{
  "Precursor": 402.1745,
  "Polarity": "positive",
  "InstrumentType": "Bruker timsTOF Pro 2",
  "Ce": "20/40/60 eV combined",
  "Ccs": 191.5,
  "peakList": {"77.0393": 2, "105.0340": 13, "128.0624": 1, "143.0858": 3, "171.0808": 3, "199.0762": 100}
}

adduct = [M+H]+
formula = C22H27NO4S
rdbe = 10
smiles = Cc1oc(-c2ccccc2)c(C(=O)N2CCS(=O)(=O)C3(CCCCC3)C2)c1C
